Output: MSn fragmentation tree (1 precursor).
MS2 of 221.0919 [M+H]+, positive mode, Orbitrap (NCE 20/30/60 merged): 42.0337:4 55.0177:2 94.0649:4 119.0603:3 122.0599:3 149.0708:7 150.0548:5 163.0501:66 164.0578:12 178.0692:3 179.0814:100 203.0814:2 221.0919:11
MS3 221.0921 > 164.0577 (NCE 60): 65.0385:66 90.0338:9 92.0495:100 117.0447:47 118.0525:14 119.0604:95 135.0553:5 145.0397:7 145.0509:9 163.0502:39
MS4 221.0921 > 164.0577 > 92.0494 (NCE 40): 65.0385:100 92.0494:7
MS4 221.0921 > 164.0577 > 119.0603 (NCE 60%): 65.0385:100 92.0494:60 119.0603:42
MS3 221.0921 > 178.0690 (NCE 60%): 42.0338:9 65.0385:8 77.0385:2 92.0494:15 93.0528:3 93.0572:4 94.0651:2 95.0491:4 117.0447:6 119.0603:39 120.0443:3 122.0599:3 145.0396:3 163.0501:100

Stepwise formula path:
C11H13N2O3+ -(C3H5O)-> C8H8N2O2+ -(C2H2NO2)-> C6H6N+
C11H13N2O3+ -(C3H5O)-> C8H8N2O2+ -(CHO2)-> C7H7N2+
What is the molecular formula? C11H12N2O3. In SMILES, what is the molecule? CN1CCC(=O)Nc2cc(C(=O)O)ccc21.
